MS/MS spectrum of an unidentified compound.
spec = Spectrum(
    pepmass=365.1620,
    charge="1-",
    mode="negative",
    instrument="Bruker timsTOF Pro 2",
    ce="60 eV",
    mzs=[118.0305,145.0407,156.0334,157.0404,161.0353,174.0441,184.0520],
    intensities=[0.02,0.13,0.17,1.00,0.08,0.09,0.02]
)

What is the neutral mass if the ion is [M-H]-? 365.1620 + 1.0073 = 366.1693 Da.
Tolerance 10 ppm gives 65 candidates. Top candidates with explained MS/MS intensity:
C20H22N4O3 +0.2 ppm, 100%
C13H22N10OS -1.6 ppm, 100%
C15H23ClN8O +2.6 ppm, 100%
Parsimony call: C20H22N4O3 (+0.2 ppm, RDBE 12) beats C13H22N10OS, which covers the fragments equally but needs more heteroatom kinds.
Assign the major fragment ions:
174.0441 C9H6N2O2-, loss of C11H15N2O
161.0353 C8H5N2O2-, loss of C12H16N2O
157.0404 C9H5N2O-, loss of C11H16N2O2
156.0334 C9H4N2O-, loss of C11H17N2O2
145.0407 C8H5N2O-, loss of C12H16N2O2
Fragmentation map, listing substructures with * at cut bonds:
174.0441 *Cn1c(=O)[nH]c2ccccc2c1=O
161.0353 *n1c(=O)[nH]c2ccccc2c1=O
All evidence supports C20H22N4O3 with the connectivity c1ccc2[nH]c(=O)n(CC(=O)N(CCCN)Cc3ccccc3)c(=O)c2c1.
